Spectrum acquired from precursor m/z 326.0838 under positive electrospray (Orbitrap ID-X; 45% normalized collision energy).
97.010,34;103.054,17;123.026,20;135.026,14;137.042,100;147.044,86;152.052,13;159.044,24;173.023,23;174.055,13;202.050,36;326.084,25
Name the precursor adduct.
[M+H]+
Proposed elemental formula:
C18H15NO3S
Propose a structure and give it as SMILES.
C1C(c2cccs2)CCN1C(=O)c1cc(=O)c2ccccc2o1
